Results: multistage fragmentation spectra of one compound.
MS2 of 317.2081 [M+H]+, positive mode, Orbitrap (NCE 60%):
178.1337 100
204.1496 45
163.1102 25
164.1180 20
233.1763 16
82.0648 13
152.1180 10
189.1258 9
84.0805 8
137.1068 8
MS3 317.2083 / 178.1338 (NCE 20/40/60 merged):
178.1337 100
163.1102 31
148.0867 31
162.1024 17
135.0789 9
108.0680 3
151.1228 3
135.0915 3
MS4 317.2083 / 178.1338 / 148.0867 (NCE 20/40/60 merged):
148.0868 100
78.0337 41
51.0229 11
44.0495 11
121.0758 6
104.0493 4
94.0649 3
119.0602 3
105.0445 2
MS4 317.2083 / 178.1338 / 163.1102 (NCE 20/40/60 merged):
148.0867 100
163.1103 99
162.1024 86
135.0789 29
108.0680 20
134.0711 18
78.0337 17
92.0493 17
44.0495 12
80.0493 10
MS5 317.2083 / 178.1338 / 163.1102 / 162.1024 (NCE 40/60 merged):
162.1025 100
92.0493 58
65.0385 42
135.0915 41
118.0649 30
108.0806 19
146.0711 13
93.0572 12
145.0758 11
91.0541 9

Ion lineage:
C16H25N6O+, minus C6H9N3O gives C10H16N3+, minus C2H6 gives C8H10N3+
C16H25N6O+, minus C6H9N3O gives C10H16N3+, minus CH3 gives C9H13N3+, minus H gives C9H12N3+
Q: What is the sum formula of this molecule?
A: C16H24N6O
Q: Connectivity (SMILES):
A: c1(N2CCN(Cc3nc(C)no3)CC2)cc(C(C)(C)C)ncn1
